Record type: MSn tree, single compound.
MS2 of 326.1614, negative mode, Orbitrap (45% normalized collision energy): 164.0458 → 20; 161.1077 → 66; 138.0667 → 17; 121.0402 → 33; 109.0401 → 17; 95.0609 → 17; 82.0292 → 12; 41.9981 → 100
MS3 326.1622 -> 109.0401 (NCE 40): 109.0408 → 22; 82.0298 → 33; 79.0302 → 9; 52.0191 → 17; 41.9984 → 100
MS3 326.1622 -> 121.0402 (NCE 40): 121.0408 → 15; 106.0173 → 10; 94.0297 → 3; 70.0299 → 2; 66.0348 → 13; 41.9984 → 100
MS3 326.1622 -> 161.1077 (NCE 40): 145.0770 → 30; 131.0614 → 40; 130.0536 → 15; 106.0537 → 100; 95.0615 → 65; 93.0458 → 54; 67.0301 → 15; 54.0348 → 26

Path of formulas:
C17H20N5O2- -(C12H15N3O)-> C5H5N2O-
C17H20N5O2- -(C11H15N3O)-> C6H5N2O-
C17H20N5O2- -(C7H7N3O2)-> C10H13N2-
Q: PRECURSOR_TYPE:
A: [M-H]-
Q: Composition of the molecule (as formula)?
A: C17H21N5O2
Q: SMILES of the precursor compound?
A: Cn1nccc1C12CCC(C1)C2C(=O)NCCc1cnc(=O)[nH]c1
